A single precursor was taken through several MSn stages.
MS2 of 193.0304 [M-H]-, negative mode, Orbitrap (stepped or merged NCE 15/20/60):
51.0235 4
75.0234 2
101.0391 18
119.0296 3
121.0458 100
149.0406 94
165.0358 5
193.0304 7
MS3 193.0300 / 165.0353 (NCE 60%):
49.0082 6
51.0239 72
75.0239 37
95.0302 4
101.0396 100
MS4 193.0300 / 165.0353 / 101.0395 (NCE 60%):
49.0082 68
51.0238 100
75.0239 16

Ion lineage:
C10H6FO3-, minus CO gives C9H6FO2-, minus CHFO2 gives C8H5-
1. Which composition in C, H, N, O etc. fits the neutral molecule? C10H7FO3
2. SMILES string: Cc1c(C(=O)O)oc2c(F)cccc12
